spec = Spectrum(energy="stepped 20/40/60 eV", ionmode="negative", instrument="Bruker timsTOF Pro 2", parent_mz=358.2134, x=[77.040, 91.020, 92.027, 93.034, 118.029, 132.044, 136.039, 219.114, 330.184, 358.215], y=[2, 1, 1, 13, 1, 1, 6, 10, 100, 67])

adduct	[M-H]-
formula	C20H29N3O3
smiles	CCOc1ccccc1C(=O)NCC1(NC(=O)C2CCN(C)C2)CCC1
